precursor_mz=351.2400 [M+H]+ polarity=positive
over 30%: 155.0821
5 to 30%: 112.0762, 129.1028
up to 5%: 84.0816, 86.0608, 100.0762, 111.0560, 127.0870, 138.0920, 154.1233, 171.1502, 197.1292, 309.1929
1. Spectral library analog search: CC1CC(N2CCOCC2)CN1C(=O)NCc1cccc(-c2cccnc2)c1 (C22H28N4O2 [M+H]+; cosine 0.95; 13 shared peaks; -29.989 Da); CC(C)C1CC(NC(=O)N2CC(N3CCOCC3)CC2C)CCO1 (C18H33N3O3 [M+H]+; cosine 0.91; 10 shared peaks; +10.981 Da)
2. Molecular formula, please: C18H30N4O3
3. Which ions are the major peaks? 155.0821 C7H11N2O2+, 129.1028 C6H13N2O+, 112.0762 C6H10NO+
4. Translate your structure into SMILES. Cc1noc(C)c1C(C)CNC(=O)N1CC(N2CCOCC2)CC1C
5. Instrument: Bruker timsTOF Pro 2
6. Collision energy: 40 eV
7. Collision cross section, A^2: 173.8
